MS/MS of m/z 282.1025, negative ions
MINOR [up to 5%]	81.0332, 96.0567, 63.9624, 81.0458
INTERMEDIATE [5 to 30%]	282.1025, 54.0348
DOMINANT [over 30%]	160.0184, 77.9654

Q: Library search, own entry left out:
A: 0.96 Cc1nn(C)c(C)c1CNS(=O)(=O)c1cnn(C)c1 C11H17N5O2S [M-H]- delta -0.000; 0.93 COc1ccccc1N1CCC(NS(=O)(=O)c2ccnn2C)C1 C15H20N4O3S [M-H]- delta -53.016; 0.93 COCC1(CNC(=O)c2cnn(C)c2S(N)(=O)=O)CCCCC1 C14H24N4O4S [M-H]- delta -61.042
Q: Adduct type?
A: [M-H]-
Q: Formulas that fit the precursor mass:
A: C10H19ClFN3O3 (-0.4 ppm), C11H17N5O2S (-1.8 ppm), C9H11F2N9 (-2.7 ppm); 12 CHNOPSFCl formulas within 5 ppm
Q: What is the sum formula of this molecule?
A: C11H17N5O2S
Q: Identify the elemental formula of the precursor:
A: C11H16N5O2S-
Q: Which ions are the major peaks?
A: 160.0184 C4H6N3O2S-; 77.9654 NO2S-
Q: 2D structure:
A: Cc1nn(C)c(C)c1CNS(=O)(=O)c1ccnn1C
Q: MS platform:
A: Orbitrap ID-X, MSn scans merged into one pseudo-MS2
Q: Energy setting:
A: merged NCE 20/30/40/60
